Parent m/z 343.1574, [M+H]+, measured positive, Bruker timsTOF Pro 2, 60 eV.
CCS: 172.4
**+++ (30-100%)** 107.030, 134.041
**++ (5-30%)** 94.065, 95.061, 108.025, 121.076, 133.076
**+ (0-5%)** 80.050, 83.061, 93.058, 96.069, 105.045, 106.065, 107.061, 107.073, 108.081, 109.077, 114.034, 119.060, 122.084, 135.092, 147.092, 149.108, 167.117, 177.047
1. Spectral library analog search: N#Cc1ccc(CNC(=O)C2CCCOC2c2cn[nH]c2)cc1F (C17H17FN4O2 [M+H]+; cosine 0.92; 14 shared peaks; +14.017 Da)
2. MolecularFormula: C18H19FN4O2
3. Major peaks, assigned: 134.041 C8H5FN+, 121.076 C7H9N2+, 107.030 C7H4F+, 95.061 C5H7N2+, 94.065 C6H8N+
4. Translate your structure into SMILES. Cn1cc(C2OCCCC2C(=O)NCc2ccc(C#N)c(F)c2)cn1
5. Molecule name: (2R,3R)-N-[(4-cyano-3-fluorophenyl)methyl]-2-(1-methyl-1H-pyrazol-4-yl)oxane-3-carboxamide
